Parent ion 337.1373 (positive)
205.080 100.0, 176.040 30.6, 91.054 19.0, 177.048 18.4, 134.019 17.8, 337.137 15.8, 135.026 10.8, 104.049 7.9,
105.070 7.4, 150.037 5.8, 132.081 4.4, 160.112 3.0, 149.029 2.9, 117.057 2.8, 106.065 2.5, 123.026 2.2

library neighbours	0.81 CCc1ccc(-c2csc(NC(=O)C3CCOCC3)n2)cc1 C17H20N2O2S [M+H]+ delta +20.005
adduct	[M+H]+
formula	C20H20N2OS
precursor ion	C20H21N2OS+
smiles	c1cccc(-c2csc(N(CC)C(=O)CCc3ccccc3)n2)c1
name	N-ethyl-3-phenyl-N-(4-phenyl-1,3-thiazol-2-yl)propanamide
instrument	Orbitrap ID-X, MSn scans merged into one pseudo-MS2
collision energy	merged NCE 20/30/40/60
